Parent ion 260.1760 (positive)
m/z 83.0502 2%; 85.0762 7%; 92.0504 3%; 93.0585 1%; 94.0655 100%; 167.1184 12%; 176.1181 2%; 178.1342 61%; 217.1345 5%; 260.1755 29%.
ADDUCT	[M+H]+
FORMULA	C15H21N3O
FRAGMENTS	217.1345 C13H17N2O+, 178.1342 C10H16N3+, 167.1184 C9H15N2O+, 94.0655 C6H8N+, 85.0762 C4H9N2+
SMILES	O=C(C1CCC1)N1CCN(Cc2cccnc2)CC1
NAME	1-cyclobutanecarbonyl-4-[(pyridin-3-yl)methyl]piperazine
INSTRUMENT	Bruker timsTOF Pro 2
COLLISION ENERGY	20 eV
CCS	167.5
